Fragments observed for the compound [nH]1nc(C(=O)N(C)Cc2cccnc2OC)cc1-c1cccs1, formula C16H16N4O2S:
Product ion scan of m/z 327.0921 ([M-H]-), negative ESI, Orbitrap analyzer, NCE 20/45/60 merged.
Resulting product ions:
      peak_mz INTENSITY [%]    assignment
       65.014            17        C3HN2-
       82.029             3
      107.037             4
      107.991            10
      121.040             6      C6H5N2O-
      149.017             5      C7H5N2S-
      163.033             5
      238.044             9
      250.044             4
      277.055             6     C15H9N4S-
      280.041             7
      327.092           100
